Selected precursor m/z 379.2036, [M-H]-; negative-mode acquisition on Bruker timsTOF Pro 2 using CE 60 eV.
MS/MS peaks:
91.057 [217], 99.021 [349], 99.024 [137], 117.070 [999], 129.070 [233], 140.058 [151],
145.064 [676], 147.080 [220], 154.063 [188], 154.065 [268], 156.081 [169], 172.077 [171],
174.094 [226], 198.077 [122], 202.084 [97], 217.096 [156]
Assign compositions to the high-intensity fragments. 154.065 C11H8N-, 145.064 C10H9O-, 129.070 C10H9-, 117.070 C9H9-, 99.021 C3H3N2O2-
Which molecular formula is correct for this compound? C23H28N2O3
Substructure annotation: amide, alcohol, benzene ring
Connectivity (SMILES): Cc1ccc(CC(CO)CNC(=O)CNC(=O)c2ccc3c(c2)CCC3)cc1
